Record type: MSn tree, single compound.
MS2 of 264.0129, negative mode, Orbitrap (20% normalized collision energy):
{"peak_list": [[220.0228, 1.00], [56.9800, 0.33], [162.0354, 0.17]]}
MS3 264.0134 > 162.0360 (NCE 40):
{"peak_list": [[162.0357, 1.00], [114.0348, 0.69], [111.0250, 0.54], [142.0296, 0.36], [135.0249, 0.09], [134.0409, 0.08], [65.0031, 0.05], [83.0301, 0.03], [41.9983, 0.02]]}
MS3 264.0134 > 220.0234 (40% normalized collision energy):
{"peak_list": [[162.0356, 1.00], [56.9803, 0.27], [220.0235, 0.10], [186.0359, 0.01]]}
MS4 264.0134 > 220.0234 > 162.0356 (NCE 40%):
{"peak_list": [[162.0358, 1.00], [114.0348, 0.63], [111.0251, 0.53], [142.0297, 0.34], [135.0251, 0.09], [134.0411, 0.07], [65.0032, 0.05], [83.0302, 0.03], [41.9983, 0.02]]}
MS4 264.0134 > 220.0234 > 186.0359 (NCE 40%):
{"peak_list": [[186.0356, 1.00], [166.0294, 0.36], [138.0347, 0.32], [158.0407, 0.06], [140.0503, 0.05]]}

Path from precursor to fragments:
C12H7FNO3S- -(CO2)-> C11H7FNOS- -(C2H2S)-> C9H5FNO-
C12H7FNO3S- -(CO2)-> C11H7FNOS- -(H2S)-> C11H5FNO-
{"adduct": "[M-H]-", "formula": "C12H8FNO3S", "smiles": "O=C(O)c1cnc(C=Cc2ccc(O)c(F)c2)s1"}
